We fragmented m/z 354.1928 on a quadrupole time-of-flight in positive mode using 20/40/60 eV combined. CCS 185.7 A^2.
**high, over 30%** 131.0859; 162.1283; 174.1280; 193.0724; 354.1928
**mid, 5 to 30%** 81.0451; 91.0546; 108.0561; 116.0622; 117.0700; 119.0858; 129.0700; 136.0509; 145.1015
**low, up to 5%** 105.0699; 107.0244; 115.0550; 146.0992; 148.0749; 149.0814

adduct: [M+H]+
formula: C19H23N5O2
rdbe: 11
smiles: Cn1c(=O)c2nc(CN3CCCc4ccccc4CC3)[nH]c2n(C)c1=O
